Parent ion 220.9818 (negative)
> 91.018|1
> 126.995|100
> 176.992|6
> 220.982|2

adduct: [M-H]-
candidate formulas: C6HF3N2O4 (+1.1 ppm), C7H5F2O4P (-1.2 ppm), C8H5ClF2O3 (-2.0 ppm), C9H3FN2O2S (-3.8 ppm); 6 CHNOPSFCl formulas within 5 ppm
formula: C8H5ClF2O3
neutral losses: CO2 (carbon dioxide) to 176.992
groups: carboxylic acid, benzene ring, aryl chloride
smiles: FC(F)Oc1ccc(Cl)cc1C(=O)O
name: 5-chloro-2-(difluoromethoxy)benzoic acid
instrument: Orbitrap ID-X
collision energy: NCE 15/20/60 merged
